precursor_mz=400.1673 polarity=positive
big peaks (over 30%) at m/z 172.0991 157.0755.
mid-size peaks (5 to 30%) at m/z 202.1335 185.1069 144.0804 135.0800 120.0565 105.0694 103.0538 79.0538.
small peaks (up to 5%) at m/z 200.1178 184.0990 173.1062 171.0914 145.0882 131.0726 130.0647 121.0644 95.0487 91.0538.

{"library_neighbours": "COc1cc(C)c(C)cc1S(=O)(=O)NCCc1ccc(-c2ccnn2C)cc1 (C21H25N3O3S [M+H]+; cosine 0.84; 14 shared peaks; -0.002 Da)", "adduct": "[M+H]+", "formula": "C21H25N3O3S", "fragments": "202.1335 C12H16N3+; 185.1069 C12H13N2+; 172.0991 C11H12N2+; 157.0755 C10H9N2+; 135.0800 C9H11O+; 105.0694 C8H9+; 103.0538 C8H7+; 79.0538 C6H7+", "smiles": "COc1ccc(CCS(=O)(=O)NCCc2ccc(-c3ccnn3C)cc2)cc1", "instrument": "Orbitrap ID-X", "collision_energy": "NCE 60"}
